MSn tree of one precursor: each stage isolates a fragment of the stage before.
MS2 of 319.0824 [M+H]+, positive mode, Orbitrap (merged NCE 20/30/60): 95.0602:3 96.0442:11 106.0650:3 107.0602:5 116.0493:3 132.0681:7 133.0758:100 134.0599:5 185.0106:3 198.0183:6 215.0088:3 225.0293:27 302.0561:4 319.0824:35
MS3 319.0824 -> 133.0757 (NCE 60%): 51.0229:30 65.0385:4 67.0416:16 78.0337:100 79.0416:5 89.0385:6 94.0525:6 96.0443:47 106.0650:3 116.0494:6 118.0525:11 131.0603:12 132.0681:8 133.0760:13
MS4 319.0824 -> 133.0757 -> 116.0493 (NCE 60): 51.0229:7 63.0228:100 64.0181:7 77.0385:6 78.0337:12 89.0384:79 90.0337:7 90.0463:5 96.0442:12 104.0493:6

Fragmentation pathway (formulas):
C15H13F2N4S+ -(C7H4F2N2S)-> C8H9N2+ -(H3N)-> C8H6N+
Anyone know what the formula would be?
C15H12F2N4S
Structure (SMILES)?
c1(NC2CN(c3ccccn3)C2)nc2c(F)cc(F)cc2s1
